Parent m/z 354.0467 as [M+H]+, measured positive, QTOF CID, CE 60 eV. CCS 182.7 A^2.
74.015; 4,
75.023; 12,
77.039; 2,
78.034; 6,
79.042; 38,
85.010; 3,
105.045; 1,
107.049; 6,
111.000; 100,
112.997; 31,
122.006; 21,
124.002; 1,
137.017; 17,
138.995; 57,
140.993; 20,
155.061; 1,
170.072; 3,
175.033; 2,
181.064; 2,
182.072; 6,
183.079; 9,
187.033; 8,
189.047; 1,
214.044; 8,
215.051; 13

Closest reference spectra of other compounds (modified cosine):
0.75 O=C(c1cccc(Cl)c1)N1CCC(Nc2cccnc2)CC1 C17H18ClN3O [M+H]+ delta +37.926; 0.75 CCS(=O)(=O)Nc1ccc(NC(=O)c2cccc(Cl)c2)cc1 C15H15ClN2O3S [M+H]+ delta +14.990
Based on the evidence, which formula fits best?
C18H12ClN3OS
Marker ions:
77.039 = phenyl
Which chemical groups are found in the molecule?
amide; benzene ring; pyridine; thiophene; imidazole; aryl chloride
Deduced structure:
O=C(Nc1c(-c2cccs2)nc2ccccn12)c1ccc(Cl)cc1
